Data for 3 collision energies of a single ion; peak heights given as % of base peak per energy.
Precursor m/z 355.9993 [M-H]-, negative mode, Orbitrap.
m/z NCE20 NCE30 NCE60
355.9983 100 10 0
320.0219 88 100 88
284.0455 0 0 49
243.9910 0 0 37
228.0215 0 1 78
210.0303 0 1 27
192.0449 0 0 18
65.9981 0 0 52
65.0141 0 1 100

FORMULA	C17H9Cl2N3O2
NAME	Ciliobrevin A
SMILES	N#CC(=C(O)c1ccc(Cl)cc1Cl)c1nc2ccccc2c(=O)[nH]1
